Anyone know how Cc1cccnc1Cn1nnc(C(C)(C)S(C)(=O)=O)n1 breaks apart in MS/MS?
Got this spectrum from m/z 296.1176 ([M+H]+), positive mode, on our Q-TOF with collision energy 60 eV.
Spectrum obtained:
tall: 106.066 [C7H8N+], 107.073 [C7H9N+]. medium: 92.050 [C6H6N+], 121.077, 144.081, 145.086. short: 65.039, 77.039 [C6H5+], 79.055, 94.066 [C6H8N+], 119.061, 130.066, 131.074.
CCS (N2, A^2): 162.3
